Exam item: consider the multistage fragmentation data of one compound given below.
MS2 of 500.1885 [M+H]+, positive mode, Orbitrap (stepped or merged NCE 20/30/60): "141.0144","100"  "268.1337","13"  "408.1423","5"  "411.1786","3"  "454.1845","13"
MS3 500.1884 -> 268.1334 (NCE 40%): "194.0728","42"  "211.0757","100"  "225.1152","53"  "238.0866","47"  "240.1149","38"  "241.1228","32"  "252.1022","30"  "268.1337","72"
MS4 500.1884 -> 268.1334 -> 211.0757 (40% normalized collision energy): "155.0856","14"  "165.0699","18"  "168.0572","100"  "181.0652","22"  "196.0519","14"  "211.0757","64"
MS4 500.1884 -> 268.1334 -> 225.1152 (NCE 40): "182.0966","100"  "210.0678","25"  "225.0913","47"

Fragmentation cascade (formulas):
C27H28F2NO6+ -(C10H10F2O4)-> C17H18NO2+ -(C3H7N)-> C14H11O2+
C27H28F2NO6+ -(C10H10F2O4)-> C17H18NO2+ -(C2H3O)-> C15H15NO+
FORMULA: C27H27F2NO6
CLASS: Carboxylic acids and derivatives / Amino acids, peptides, and analogues
SMILES: CCOCc1cc(OC)c(-c2ccc(CC(NC(=O)c3c(F)cccc3F)C(=O)O)cc2)c(OC)c1
NAME: Firategrast
